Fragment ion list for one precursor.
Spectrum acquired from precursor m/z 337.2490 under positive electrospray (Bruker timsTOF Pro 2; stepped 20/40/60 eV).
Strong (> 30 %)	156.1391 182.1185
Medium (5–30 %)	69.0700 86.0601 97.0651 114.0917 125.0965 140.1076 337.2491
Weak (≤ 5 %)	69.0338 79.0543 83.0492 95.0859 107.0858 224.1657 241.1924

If [M+H]+ is correct, the neutral compound is 337.2490 - 1.0073 = 336.2417 Da.
16 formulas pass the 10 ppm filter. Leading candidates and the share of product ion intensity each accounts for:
C12H32N8OS -0.8 ppm, 57%
C19H32N2O3 +1.3 ppm, 100%
C13H33N6O2P +4.3 ppm, 56%
C15H28N8O +9.3 ppm, 56%
Fragment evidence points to C19H32N2O3; deviation +1.3 ppm, 5 rings plus double bonds.
Formulas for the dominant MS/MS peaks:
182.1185 C10H16NO2+, loss of C9H17NO
156.1391 C9H18NO+, loss of C10H15NO2
140.1076 C8H14NO+, loss of C11H19NO2
86.0601 C4H8NO+, loss of C15H25NO2
69.0700 C5H9+, loss of C14H24N2O3
The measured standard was 3-(cyclopentylformamido)-N-{7,7-dimethyl-2-oxabicyclo[3.2.0]heptan-6-yl}-N-methylbutanamide (C19H32N2O3), SMILES C1CCC(C(=O)NC(C)CC(=O)N(C)C2C3CCOC3C2(C)C)C1.
